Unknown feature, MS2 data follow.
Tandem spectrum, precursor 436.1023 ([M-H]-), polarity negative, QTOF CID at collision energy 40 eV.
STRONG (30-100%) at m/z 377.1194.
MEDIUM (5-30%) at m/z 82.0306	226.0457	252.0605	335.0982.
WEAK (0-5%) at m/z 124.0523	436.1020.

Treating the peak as [M-H]- leaves a neutral of 436.1023 + 1.0073 = 437.1096 Da.
Mass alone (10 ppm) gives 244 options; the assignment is C20H19N7OS2, error +0.7 ppm, RDBE 15.
Main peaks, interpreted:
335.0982 C18H15N4OS-, loss of C2H3N3S
252.0605 C14H10N3S-, loss of C6H8N4OS
226.0457 C12H8N3S-, loss of C8H10N4OS
82.0306 C4H4NO-, loss of C16H14N6S2
Conclusion: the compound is O=C(CN1CCN(c2ncnc3sc(-c4ccccc4)cc23)CC1)Nc1nncs1, formula C20H19N7OS2.
